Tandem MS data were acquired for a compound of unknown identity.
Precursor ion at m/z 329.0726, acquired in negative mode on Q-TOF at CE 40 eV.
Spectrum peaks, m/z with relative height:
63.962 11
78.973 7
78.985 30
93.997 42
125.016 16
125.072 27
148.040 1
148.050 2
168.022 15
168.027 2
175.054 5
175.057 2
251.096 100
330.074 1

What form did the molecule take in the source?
[M-H]-
Neutral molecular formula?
C14H19ClN2O3S
RDBE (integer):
6
Annotation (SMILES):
O=S(C)(=O)N1CCC(CNC(=O)c2ccc(C)c(Cl)c2)C1
